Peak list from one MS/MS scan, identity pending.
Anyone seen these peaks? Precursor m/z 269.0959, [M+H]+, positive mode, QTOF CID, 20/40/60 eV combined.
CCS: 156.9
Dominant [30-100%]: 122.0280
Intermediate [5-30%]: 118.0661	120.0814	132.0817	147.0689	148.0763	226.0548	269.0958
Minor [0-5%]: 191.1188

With [M+H]+ as the ion type, we get M = 269.0959 - 1.0073 = 268.0886.
Accurate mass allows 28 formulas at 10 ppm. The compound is C12H16N2O3S (+1.7 ppm, 6 rings plus double bonds).
Reading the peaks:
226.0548 C10H12NO3S+, loss of C2H5N
191.1188 C11H15N2O+, loss of CH2O2S
148.0763 C9H10NO+, loss of C3H7NO2S
147.0689 C9H9NO+, loss of C3H8NO2S
132.0817 C9H10N+, loss of C3H7NO3S
122.0280 C3H8NO2S+, loss of C9H9NO
120.0814 C8H10N+, loss of C4H7NO3S
118.0661 C8H8N+, loss of C4H9NO3S
The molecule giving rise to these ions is CN(CC(=O)N1CCc2ccccc21)S(C)(=O)=O (C12H16N2O3S).
